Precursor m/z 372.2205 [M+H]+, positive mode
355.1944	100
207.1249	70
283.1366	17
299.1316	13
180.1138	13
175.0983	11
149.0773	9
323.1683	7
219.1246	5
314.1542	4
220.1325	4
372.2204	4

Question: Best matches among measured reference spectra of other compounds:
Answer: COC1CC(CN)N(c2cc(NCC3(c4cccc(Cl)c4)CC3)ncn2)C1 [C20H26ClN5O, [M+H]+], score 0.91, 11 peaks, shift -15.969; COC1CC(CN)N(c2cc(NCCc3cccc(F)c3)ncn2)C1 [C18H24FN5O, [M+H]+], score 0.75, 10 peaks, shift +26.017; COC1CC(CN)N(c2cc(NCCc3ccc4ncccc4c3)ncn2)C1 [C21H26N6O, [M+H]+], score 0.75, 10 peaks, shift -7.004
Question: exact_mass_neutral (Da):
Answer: 371.2121
Question: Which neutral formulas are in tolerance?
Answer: C12H28ClF2N9 (+2.1 ppm), C16H34FNO5S (-2.6 ppm), C20H26FN5O (+2.9 ppm), C16H35Cl2N3O2 (+7.0 ppm), C14H31F2N5O2S (-9.2 ppm); 41 CHNOPSFCl formulas within 10 ppm
Question: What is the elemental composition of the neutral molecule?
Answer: C20H26FN5O
Question: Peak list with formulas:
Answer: 355.1944 C20H24FN4O+, 323.1683 C19H20FN4+, 299.1316 C16H16FN4O+, 283.1366 C16H16FN4+, 207.1249 C10H15N4O+, 180.1138 C9H14N3O+, 175.0983 C9H11N4+, 149.0773 C10H10F+
Question: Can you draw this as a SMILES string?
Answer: COC1CC(CN)N(c2cc(NCC3(c4cccc(F)c4)CC3)ncn2)C1
Question: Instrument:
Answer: Bruker timsTOF Pro 2
Question: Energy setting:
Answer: 40 eV
Question: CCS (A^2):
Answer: 186.1
